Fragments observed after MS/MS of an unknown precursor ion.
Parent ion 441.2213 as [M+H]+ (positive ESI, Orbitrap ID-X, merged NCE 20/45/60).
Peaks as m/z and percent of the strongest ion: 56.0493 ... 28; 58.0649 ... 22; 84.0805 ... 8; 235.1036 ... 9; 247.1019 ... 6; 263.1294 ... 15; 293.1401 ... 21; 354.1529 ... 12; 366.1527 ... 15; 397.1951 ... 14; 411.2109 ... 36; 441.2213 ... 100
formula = C23H26F2N6O
smiles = N#Cc1ccnc(Nc2cc(C3CCN(C4COC4)CC3)cc(N3CCC(F)(F)C3)n2)c1
